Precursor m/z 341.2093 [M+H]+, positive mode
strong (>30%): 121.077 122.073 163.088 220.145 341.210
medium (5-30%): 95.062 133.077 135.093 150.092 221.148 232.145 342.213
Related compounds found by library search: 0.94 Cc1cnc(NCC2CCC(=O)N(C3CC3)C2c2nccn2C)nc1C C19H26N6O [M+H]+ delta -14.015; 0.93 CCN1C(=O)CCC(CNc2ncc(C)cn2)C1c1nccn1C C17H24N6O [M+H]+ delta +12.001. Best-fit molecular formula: C18H24N6O. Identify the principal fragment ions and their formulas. 220.145 C12H18N3O+, 163.088 C9H11N2O+, 122.073 C6H8N3+. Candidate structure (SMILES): Cc1cnc(NCC2CCC(=O)N(C3CC3)C2c2nccn2C)nc1. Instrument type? Bruker timsTOF Pro 2. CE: stepped 20/40/60 eV. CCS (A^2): 178.5.
